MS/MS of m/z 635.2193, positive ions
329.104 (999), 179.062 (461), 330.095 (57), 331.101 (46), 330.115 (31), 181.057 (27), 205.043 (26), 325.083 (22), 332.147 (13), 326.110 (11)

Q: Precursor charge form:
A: [2M+Na]+
Q: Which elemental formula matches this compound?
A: C14H18N4O2S
Q: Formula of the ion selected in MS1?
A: C28H36N8NaO4S2+
Q: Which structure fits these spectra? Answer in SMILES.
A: COc1ncccc1NC(=O)NC(C)(C)c1ncc(C)s1
Q: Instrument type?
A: Bruker timsTOF Pro 2
Q: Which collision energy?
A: 40 eV
Q: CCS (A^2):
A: 245.1
